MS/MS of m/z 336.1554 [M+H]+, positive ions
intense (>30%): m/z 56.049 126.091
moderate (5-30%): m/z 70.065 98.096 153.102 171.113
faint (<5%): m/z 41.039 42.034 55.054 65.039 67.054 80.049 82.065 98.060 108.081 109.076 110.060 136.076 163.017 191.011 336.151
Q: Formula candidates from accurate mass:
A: C16H21N3O5 (0.0 ppm), C13H25ClF3NO3 (+1.8 ppm), C19H26ClNS (+2.0 ppm), C11H22ClN7O3 (+2.6 ppm), C10H22N7O4P (+3.1 ppm); 22 CHNOPSFCl formulas within 5 ppm
Q: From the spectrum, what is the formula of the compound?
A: C16H21N3O5
Q: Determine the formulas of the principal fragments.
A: 171.113 C8H15N2O2+, 153.102 C8H13N2O+, 126.091 C7H12NO+, 98.096 C6H12N+, 56.049 C3H6N+
Q: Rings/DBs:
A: 8
Q: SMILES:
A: O1COc2ccc(NC(=O)C(C)N3CCCC(O)(C(N)=O)C3)cc21
Q: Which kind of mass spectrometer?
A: Orbitrap ID-X, MSn scans merged into one pseudo-MS2
Q: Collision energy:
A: merged NCE 20/30/40/60
